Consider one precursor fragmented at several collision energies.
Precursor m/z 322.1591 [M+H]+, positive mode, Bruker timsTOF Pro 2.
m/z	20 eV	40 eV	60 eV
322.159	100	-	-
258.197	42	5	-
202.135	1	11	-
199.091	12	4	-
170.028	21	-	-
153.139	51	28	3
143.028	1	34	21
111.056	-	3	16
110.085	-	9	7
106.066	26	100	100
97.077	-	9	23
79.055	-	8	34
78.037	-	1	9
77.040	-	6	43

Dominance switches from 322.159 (C16H24N3O2S+) to 106.066 (C7H8N+) across the collision energy range.
1. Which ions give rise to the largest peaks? 199.091 C9H15N2OS+; 170.028 C7H8NO2S+; 153.139 C9H17N2+; 143.028 C5H7N2OS+; 106.066 C7H8N+; 97.077 C5H9N2+; 77.040 C6H5+
2. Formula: C16H23N3O2S
3. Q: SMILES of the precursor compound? CCCCn1c(S(=O)(=O)Cc2ncccc2C)nc(C)c1C
